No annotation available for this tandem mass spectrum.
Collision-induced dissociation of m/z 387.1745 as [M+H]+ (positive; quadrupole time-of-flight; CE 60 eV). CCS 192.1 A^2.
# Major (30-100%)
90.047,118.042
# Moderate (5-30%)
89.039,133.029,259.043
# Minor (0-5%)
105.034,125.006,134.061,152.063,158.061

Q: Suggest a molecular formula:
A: C21H26N2O3S
Q: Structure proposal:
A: O=S(=O)(Cc1cccc(C(=O)N2CCCC(C(C)N)C2)c1)c1ccccc1
Q: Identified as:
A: 1-(1-{3-[(benzenesulfonyl)methyl]benzoyl}piperidin-3-yl)ethan-1-amine
